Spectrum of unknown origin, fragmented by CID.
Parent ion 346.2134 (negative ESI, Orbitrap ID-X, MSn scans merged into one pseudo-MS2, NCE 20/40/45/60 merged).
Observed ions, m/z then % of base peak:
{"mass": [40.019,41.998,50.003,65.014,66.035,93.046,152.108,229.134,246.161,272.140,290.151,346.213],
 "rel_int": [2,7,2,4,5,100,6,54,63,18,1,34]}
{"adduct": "[M-H]-", "neutral_losses": "C5H8O2 (a Boc group, as isobutene + CO2) to 246.161", "formula": "C19H29N3O3", "groups": "amide; carbamate; pyridine", "smiles": "CC(NC(=O)OC(C)(C)C)C1CCC(C(=O)Nc2ccncc2)CC1"}
